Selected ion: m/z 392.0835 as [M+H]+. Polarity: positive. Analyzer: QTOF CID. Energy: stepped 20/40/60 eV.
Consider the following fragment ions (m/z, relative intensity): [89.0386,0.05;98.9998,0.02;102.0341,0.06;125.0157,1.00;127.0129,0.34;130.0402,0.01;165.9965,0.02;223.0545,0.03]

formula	C18H18ClN3O3S
smiles	CCN(CC(=O)NCc1ccc(Cl)cc1)S(=O)(=O)c1cccc(C#N)c1
